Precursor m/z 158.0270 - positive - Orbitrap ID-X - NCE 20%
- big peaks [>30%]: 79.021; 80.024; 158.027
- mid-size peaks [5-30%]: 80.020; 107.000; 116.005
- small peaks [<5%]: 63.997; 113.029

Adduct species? [M+H]+
Which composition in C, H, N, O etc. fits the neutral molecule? C6H7NO2S
Which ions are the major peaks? 113.029 C5H7NS+
Any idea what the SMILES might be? Cc1ncc(CC(=O)O)s1
